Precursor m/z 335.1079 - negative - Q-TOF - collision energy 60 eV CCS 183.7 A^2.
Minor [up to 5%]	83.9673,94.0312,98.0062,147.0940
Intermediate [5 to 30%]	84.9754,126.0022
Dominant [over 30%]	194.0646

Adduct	[M+CH3COO]-
Formula	C14H16N2O2S
Smiles	O=C1NCCCC1NC(=O)C1CSc2ccccc21
